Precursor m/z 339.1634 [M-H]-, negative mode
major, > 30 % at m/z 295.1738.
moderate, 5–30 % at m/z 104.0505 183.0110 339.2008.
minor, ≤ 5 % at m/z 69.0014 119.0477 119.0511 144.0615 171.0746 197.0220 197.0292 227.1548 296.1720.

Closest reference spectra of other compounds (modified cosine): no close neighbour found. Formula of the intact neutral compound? C16H22F2N4O2. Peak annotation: 295.1738 C15H21F2N4-. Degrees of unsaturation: 7. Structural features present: carboxylic acid; tertiary amine; piperidine. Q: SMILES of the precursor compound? O=C(O)c1nnn(C2CCN(CC3CC=CCC3)CC2)c1C(F)F. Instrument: Bruker timsTOF Pro 2. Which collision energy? stepped 20/40/60 eV. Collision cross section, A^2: 204.3.
